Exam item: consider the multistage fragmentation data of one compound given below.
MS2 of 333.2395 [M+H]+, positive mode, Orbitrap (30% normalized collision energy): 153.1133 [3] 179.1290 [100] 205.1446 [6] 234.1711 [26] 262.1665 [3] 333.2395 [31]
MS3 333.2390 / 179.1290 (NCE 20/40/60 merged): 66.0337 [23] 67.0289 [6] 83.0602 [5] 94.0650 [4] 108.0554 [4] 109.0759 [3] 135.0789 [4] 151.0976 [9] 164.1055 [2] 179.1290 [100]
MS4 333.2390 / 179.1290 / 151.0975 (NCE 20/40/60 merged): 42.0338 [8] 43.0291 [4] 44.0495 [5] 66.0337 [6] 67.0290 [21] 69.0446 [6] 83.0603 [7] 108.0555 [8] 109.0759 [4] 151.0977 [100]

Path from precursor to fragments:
C17H29N6O+, minus C8H14N2O gives C9H15N4+, minus C2H4 gives C7H11N4+
Question: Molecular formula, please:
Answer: C17H28N6O
Question: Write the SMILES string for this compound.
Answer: Cc1cc(NCC)nc(N2CCN(CC(=O)N3CCCC3)CC2)n1
Question: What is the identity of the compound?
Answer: 2-{4-[4-(ethylamino)-6-methylpyrimidin-2-yl]piperazin-1-yl}-1-(pyrrolidin-1-yl)ethan-1-one
